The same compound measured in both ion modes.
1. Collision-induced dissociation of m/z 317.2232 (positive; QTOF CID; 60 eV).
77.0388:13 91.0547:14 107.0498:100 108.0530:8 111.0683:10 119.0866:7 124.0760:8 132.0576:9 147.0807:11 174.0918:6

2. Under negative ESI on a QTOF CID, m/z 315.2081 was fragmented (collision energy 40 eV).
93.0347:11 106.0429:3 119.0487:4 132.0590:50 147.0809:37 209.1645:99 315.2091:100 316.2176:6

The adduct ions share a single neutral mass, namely 316.2159 from 317.2232 as [M+H]+; 316.2154 from 315.2081 as [M-H]-.
Formula: C19H28N2O2
Fragments: from the [M+H]+ precursor, 147.0807 C10H11O+; 111.0683 C6H9NO+; 107.0498 C7H7O+; 91.0547 C7H7+; 77.0388 C6H5+
Smiles: C1(C)CCCN(CCNC(=O)C2(Cc3ccc(O)cc3)CC2)C1
